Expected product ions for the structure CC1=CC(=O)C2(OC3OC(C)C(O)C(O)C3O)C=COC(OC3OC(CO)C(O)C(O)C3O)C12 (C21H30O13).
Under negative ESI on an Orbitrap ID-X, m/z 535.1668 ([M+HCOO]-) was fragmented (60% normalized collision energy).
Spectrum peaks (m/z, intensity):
#Mass | rel_int
59.013 | 100
71.014 | 42
85.029 | 10
89.024 | 22
101.024 | 10
107.050 | 6
113.024 | 10
119.050 | 8
135.045 | 62
158.037 | 6
159.045 | 12
163.040 | 82
